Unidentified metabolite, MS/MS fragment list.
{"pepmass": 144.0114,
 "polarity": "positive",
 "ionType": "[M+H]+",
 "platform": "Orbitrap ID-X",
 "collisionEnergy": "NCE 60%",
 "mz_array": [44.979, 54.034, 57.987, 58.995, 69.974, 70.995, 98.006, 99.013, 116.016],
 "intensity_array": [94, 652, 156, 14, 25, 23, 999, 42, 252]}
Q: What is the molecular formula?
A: C5H5NO2S
Q: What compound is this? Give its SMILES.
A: O=C(O)Cc1nccs1
